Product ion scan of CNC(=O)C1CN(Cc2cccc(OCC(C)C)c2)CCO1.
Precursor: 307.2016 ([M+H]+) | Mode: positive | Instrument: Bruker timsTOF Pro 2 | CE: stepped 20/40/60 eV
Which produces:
77.039 ... 31
79.055 ... 17
86.061 ... 4
91.055 ... 6
93.070 ... 7
105.070 ... 4
107.050 ... 82
107.086 ... 4
135.117 ... 2
143.082 ... 3
145.102 ... 4
163.112 ... 100
307.202 ... 49
